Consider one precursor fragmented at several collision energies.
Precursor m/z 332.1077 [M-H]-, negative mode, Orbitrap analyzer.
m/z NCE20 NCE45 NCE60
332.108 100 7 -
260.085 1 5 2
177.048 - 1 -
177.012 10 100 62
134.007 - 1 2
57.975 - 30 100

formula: C16H19N3O3S
smiles: CCOC(=O)N1CCC(n2c(=S)[nH]c3ccccc3c2=O)CC1
name: ethyl 4-(4-oxo-2-thioxo-1,4-dihydro-3(2H)-quinazolinyl)-1-piperidinecarboxylate
